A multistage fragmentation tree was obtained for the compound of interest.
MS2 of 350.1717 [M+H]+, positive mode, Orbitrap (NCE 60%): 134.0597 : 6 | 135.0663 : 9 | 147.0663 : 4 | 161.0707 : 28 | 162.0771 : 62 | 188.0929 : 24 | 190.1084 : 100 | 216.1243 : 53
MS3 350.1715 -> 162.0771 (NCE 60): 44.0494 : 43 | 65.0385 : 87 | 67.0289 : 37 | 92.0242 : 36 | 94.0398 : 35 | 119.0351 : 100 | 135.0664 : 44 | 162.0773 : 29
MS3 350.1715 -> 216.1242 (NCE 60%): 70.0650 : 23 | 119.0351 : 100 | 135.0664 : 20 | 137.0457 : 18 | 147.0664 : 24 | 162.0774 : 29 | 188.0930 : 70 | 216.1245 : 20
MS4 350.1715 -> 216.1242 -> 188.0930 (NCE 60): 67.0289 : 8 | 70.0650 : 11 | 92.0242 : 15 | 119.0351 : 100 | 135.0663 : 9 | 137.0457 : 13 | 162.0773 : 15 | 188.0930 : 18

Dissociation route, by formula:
C18H20N7O+ -(C11H12N2O)-> C7H8N5+
C18H20N7O+ -(C7H6N2O)-> C11H14N5+ -(C2H4)-> C9H10N5+
1. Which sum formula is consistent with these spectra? C18H19N7O
2. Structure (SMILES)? CCn1cnc2c(N3CCN(c4nc5ccccc5o4)CC3)ncnc21
